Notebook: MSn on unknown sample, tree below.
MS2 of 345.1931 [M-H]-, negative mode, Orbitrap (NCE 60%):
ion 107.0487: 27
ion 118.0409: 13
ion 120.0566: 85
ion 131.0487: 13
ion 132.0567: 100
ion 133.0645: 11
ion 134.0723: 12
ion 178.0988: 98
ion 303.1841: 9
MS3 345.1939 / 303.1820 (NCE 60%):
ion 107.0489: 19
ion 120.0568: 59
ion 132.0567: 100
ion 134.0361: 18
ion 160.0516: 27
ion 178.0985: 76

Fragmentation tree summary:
C18H25N4O3-, minus C2H2O gives C16H23N4O2-
formula: C18H26N4O3
smiles: O=C(C)NC1(C(=O)Nc2ccc(N3CCOCC3)cn2)CCCCC1
